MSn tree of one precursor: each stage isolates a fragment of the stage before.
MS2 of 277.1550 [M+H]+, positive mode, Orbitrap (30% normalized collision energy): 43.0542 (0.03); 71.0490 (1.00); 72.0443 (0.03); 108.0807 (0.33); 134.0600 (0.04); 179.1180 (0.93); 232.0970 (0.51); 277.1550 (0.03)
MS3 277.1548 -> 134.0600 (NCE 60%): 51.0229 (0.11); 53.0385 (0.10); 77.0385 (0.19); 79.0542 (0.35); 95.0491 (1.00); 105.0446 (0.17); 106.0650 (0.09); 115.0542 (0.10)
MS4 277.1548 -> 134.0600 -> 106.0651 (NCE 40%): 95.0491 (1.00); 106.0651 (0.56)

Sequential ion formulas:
C15H21N2O3+ -(C7H13NO2)-> C8H8NO+ -(CO)-> C7H8N+
Which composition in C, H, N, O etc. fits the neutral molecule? C15H20N2O3. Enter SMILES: CCNC(=O)c1ccc(C)c(NC(=O)C2CCCO2)c1.
